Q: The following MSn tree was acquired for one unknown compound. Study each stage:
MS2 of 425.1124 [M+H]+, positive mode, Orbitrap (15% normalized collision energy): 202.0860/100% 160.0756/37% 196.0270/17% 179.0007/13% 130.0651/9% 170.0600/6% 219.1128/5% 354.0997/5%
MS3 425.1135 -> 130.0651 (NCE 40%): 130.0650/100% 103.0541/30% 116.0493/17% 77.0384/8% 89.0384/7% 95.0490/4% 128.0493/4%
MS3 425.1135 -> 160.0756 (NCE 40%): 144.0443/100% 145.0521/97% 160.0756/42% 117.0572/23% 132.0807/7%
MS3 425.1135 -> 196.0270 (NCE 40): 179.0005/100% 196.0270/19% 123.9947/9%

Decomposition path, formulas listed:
C20H18ClN6O3+ -(C11H10ClN5O3)-> C9H8N+
C20H18ClN6O3+ -(C10H8ClN5O2)-> C10H10NO+
FORMULA: C20H17ClN6O3
SMILES: COC(=O)C(Cc1c[nH]c2ccccc12)NC(=O)c1ccc(Cl)cc1-n1cnnn1
